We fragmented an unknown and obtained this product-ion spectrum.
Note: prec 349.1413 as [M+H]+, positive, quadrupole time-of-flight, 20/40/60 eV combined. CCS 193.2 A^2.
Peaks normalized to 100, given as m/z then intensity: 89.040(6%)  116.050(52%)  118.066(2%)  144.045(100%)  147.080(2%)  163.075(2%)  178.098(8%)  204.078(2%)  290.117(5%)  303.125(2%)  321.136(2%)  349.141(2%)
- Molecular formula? C18H16N6O2
- Which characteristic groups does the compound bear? amide, methoxy, benzene ring, indole
- SMILES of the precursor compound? COc1ccc(NC(=O)c2ccc3cc[nH]c3c2)cc1-n1nnnc1C
